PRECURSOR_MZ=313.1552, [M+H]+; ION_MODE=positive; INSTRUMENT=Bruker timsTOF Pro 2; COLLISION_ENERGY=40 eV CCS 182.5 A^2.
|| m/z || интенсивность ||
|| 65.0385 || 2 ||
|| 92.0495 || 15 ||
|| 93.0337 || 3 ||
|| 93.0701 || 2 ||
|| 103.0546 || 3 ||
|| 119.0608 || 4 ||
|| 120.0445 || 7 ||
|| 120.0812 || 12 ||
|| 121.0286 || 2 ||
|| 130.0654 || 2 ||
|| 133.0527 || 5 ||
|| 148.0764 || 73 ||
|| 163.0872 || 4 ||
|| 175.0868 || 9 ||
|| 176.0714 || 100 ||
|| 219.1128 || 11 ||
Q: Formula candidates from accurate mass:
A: C18H20N2O3 (+1.7 ppm), C10H24N4O5S (+3.8 ppm), C13H26FO5P (-7.3 ppm); 37 CHNOPSFCl formulas within 10 ppm
Q: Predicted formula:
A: C18H20N2O3
Q: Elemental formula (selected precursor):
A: C18H21N2O3+
Q: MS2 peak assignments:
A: 219.1128 C12H15N2O2+; 176.0714 C10H10NO2+; 148.0764 C9H10NO+; 120.0812 C8H10N+; 92.0495 C6H6N+
Q: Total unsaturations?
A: 10
Q: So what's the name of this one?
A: N-(2-phenoxyethyl)-3-propanamidobenzamide
Q: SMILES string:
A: CCC(=O)Nc1cccc(C(=O)NCCOc2ccccc2)c1
